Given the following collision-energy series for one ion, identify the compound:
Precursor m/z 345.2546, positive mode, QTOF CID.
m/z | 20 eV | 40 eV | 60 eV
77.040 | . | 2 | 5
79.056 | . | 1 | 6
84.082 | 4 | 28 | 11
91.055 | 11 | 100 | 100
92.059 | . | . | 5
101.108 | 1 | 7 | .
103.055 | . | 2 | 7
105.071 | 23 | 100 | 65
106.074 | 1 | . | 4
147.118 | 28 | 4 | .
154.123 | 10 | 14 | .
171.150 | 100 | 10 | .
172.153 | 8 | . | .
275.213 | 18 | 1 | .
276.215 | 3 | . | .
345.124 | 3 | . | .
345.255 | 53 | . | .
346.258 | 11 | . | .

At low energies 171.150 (C9H19N2O+) dominates the spectrum; 91.055 (C7H7+) does so at high energies.
{"adduct": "[M+H]+", "fragments": "275.213 C17H27N2O+; 171.150 C9H19N2O+; 154.123 C9H16NO+; 147.118 C11H15+; 91.055 C7H7+; 84.082 C5H10N+", "formula": "C21H32N2O2", "smiles": "CCC(C)C(C(=O)NC1CCN(C(=O)C(C)C)CC1)c1ccccc1"}
